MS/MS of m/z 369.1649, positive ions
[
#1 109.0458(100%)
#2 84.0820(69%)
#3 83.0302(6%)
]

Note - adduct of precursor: [M+H]+. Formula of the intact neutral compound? C18H25FN2O3S. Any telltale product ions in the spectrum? 109.0458 = fluorobenzyl; 84.0820 = tetrahydropyridinium (piperidine type). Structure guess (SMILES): O=C(Cc1ccc(F)cc1)N1CCCC(S(=O)(=O)NC2CCCC2)C1. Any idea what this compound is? N-cyclopentyl-1-[2-(4-fluorophenyl)acetyl]piperidine-3-sulfonamide. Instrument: Bruker timsTOF Pro 2. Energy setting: 60 eV. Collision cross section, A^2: 185.6.
